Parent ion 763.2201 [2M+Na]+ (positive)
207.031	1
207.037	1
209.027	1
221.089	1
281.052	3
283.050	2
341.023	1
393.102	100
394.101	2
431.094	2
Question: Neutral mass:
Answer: 370.1140
Question: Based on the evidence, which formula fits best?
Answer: C17H17F3N2O4
Question: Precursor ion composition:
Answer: C34H34F6N4NaO8+
Question: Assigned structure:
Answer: O1CCOc2cc(CNc3ccc(OCC(F)(F)F)nc3)cc(OC)c21
Question: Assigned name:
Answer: N-[(8-methoxy-2,3-dihydro-1,4-benzodioxin-6-yl)methyl]-6-(2,2,2-trifluoroethoxy)pyridin-3-amine
Question: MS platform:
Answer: Bruker timsTOF Pro 2
Question: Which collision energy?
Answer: stepped 20/40/60 eV
Question: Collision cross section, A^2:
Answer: 250.6
